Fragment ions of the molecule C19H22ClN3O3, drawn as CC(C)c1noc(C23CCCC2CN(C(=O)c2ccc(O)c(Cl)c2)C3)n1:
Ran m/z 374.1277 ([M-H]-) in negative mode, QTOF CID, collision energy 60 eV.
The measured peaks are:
Strong	125.988
Medium	135.057 153.983 166.007 176.083 182.001 262.064
Weak	97.993 134.036 151.991 178.099
CCS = 199.5
